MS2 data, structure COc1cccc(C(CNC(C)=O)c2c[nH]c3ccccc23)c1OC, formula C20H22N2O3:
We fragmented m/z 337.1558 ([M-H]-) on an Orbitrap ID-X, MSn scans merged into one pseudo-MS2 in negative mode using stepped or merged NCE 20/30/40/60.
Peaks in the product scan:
mz <- c(337.1552, 250.0871, 236.0716, 235.0637, 234.0558, 207.0689, 206.0610, 205.0532, 199.0873, 157.0770, 153.0584, 130.0662)
intensity <- c(47, 77, 9, 100, 10, 76, 33, 6, 10, 6, 21, 7)
annotation <- c("C20H21N2O3-", "C16H12NO2-", NA, NA, NA, NA, NA, NA, "C12H11N2O-", "C10H9N2-", NA, "C9H8N-")
